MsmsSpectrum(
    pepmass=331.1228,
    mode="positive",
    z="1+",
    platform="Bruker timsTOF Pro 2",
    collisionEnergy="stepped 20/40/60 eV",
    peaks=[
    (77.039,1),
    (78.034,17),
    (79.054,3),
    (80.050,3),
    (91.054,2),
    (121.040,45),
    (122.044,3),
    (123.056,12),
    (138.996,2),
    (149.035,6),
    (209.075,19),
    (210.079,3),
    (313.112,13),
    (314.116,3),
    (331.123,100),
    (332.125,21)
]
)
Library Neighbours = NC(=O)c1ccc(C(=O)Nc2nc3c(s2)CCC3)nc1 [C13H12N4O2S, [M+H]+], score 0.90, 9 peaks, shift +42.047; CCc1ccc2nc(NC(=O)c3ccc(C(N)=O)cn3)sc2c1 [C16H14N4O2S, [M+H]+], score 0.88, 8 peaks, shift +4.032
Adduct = [M+H]+
Candidate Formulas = C16H18N4O2S (+1.4 ppm), C13H16F6N2O (-3.5 ppm), C9H23N4O5PS (+8.6 ppm), C13H20Cl2N6 (+8.7 ppm); 66 CHNOPSFCl formulas within 10 ppm
Formula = C16H18N4O2S
Groups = amide; pyridine; thiazole
Smiles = O=C(Nc1nc2c(s1)CCCCCC2)c1ccc(C(N)=O)cn1
